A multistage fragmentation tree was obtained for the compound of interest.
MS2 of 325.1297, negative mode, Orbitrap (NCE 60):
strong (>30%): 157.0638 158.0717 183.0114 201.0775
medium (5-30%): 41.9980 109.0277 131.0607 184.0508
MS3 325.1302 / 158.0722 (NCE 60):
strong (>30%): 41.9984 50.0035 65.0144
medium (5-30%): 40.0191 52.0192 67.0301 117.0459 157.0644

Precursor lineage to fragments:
C17H17N4O3-, minus C8H9NO3 gives C9H8N3-
Adduct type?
[M-H]-
What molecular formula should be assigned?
C17H18N4O3
Give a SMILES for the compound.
NC(=O)c1ccn(-c2ccc(NC(=O)C3CC4CCC3O4)cc2)n1
